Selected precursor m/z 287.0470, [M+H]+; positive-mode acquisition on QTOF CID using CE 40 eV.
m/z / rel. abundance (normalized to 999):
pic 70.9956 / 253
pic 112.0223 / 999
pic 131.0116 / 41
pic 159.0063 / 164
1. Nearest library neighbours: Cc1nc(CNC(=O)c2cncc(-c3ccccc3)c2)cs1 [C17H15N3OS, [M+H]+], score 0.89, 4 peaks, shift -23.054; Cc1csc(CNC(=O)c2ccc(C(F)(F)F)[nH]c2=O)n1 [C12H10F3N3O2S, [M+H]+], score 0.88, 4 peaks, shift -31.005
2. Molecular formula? C12H9F3N2OS
3. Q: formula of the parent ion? C12H10F3N2OS+
4. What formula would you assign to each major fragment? 159.0063 C7H2F3O+, 131.0116 C6H2F3+
5. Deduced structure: Cc1nc(CNC(=O)c2c(F)ccc(F)c2F)cs1
6. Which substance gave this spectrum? 2,3,6-trifluoro-N-[(2-methyl-1,3-thiazol-4-yl)methyl]benzamide
